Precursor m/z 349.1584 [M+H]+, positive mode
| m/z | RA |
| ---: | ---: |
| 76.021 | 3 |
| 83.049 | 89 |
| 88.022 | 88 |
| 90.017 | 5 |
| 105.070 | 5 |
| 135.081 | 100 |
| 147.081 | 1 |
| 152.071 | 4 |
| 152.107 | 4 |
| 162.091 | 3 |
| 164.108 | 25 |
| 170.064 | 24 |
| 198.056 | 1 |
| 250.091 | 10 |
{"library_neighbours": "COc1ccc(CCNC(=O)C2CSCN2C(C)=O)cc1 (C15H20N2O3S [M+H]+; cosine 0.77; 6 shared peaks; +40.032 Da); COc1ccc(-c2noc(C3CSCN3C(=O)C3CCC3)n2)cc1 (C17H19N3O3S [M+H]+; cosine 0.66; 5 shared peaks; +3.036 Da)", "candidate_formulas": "C18H21F5O (-0.4 ppm), C18H24N2O3S (+1.0 ppm), C12H26F2N2O5S (-5.5 ppm), C20H22F2O3 (-7.4 ppm), C15H26Cl2N4O (+7.9 ppm); 67 CHNOPSFCl formulas within 10 ppm", "formula": "C18H24N2O3S", "fragments": "135.081 C9H11O+; 88.022 C3H6NS+; 83.049 C5H7O+", "smiles": "COc1ccc(CCNC(=O)C2CSCN2C(=O)C2CCC2)cc1", "instrument": "Bruker timsTOF Pro 2", "collision_energy": "40 eV", "ccs": "177.7"}
